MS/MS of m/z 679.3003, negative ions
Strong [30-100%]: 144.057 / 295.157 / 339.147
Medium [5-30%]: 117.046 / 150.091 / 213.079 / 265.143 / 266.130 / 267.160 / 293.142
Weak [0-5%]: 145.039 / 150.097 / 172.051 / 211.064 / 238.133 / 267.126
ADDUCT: [2M-H]-
FORMULA: C18H20N4O3
SMILES: C12CCCCC1CC(C(=O)O)N2C(=O)c1ccc(-n2cncn2)cc1
INSTRUMENT: Bruker timsTOF Pro 2
COLLISION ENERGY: 60 eV
CCS: 255.2
